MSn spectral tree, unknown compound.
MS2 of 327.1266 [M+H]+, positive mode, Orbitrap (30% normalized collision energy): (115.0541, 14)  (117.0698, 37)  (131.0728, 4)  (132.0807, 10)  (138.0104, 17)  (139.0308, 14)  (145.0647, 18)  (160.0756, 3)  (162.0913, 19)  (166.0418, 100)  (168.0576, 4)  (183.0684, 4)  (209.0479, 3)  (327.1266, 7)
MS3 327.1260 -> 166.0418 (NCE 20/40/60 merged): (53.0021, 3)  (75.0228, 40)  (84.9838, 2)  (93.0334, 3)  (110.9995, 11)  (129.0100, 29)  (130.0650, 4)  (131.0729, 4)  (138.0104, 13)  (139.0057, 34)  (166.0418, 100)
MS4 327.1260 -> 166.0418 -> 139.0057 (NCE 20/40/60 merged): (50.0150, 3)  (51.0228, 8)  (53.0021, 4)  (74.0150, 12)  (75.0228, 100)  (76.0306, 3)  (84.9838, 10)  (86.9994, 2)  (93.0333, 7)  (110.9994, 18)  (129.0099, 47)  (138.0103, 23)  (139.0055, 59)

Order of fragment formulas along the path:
C19H20ClN2O+ -(C10H11NO)-> C9H9ClN+
formula	C19H19ClN2O
smiles	CCC(=NNC(=O)C1CC1c1ccccc1)c1cccc(Cl)c1
